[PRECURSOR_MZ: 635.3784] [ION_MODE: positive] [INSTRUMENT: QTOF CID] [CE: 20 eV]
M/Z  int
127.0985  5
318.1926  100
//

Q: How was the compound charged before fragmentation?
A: [2M+H]+
Q: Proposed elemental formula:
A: C16H23N5O2
Q: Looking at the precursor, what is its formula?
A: C32H47N10O4+
Q: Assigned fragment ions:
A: 318.1926 C16H24N5O2+, 127.0985 C5H11N4+
Q: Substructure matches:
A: urea; benzene ring
Q: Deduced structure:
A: n1(C)cnnc1C(C)NC(=O)NCc1ccc(OC(C)C)cc1
